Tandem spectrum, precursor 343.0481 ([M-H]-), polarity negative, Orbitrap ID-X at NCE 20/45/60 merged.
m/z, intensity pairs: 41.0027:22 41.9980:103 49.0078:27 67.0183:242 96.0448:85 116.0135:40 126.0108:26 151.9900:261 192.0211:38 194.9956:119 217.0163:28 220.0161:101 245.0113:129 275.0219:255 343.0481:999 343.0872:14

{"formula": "C17H13ClN2O4", "smiles": "O=C(Nc1ccc(Cl)cc1C(=O)NCc1ccco1)c1ccco1"}
